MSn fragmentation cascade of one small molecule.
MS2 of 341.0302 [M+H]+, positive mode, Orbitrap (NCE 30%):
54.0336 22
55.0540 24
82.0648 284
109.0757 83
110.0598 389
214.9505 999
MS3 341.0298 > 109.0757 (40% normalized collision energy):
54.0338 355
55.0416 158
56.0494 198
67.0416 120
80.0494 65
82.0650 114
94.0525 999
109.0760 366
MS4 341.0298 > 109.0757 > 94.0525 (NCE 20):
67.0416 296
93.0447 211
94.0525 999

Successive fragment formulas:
C14H15BrFN2O2+ -(C8H6BrFO2)-> C6H9N2+ -(CH3)-> C5H6N2+
Predicted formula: C14H14BrFN2O2
Suggested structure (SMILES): CCc1nc(CNC(=O)c2cc(F)cc(Br)c2C)co1
